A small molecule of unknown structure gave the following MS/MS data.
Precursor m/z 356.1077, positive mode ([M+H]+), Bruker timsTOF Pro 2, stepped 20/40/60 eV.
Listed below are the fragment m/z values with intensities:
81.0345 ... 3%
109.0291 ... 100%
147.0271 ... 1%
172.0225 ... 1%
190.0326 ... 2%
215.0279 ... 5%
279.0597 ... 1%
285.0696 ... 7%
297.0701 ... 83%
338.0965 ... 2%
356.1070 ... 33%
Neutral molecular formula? C18H17N3O3S. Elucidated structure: CC(=O)NCc1ccc(-c2csc(NC(=O)c3occc3C)n2)cc1.
